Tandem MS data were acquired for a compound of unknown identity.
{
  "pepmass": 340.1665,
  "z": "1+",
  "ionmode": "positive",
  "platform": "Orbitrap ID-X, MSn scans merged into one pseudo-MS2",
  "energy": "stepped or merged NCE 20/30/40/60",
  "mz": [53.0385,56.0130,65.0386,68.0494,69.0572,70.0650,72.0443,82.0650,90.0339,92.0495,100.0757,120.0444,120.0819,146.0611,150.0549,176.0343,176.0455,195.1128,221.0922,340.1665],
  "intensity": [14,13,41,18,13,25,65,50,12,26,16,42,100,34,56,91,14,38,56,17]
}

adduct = [M+H]+
neutral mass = 339.1594
precursor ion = C16H23FN3O4+
formula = C16H22FN3O4
rdbe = 7
smiles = COc1cc(C(=O)N(C)C)ccc1NC(=O)N1CCC(F)(CO)C1
